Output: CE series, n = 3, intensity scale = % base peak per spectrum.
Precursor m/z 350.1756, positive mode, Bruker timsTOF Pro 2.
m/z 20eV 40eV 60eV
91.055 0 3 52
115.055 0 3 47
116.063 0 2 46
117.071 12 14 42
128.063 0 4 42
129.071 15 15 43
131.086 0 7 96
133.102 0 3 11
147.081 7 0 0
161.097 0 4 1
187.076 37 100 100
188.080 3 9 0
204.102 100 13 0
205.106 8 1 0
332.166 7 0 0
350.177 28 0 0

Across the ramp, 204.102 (C12H14NO2+) is the base peak at the low end and 187.076 (C12H11O2+) at the high end.
ADDUCT: [M+H]+
FRAGMENTS: 204.102 C12H14NO2+, 187.076 C12H11O2+, 133.102 C10H13+, 131.086 C10H11+, 129.071 C10H9+, 128.063 C10H8+, 117.071 C9H9+, 116.063 C9H8+
FORMULA: C22H23NO3
SMILES: C(O)C1(NC(=O)c2oc3c(C)ccc(C)c3c2C)Cc2ccccc2C1
